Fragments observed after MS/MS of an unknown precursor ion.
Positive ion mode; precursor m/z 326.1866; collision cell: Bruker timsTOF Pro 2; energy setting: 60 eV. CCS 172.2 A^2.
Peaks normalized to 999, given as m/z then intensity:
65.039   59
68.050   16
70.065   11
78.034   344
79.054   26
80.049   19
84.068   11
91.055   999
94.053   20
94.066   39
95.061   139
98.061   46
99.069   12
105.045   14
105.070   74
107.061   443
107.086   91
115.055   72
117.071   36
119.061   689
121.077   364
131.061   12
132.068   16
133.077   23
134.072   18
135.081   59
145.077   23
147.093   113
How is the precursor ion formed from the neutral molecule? [M+H]+. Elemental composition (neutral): C19H23N3O2. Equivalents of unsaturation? 10. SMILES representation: Cc1ccc(OC(C)C(=O)N2CCN(c3ccccn3)CC2)cc1.
